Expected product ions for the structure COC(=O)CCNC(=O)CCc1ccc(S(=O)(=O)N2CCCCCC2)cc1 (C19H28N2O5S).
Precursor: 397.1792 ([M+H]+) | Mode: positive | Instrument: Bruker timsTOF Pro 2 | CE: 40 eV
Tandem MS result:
[70.066, 12] (C4H8N+), [72.045, 13] (C3H6NO+), [98.097, 61] (C6H12N+), [104.071, 27] (C4H10NO2+), [162.059, 29] (C6H12NO2S+), [188.144, 18], [195.012, 10] (C9H7O3S+), [202.160, 9], [266.121, 8] (C14H20NO2S+), [293.132, 9] (C15H21N2O2S+), [294.116, 100] (C15H20NO3S+), [296.115, 9]
Collision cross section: 190.6
